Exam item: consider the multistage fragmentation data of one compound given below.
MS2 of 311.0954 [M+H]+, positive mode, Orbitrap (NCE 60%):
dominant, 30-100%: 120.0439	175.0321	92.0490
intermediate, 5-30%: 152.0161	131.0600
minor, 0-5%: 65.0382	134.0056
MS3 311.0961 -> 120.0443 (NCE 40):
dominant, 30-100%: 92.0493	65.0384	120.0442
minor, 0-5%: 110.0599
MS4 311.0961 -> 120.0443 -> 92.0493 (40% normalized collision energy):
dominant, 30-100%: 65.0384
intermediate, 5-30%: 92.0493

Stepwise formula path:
C16H15N4OS+ -(C9H9N3S)-> C7H6NO+ -(CO)-> C6H6N+
{"formula": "C16H14N4OS", "smiles": "O=C(Cc1cccnc1)NCc1nccnc1-c1ccsc1"}
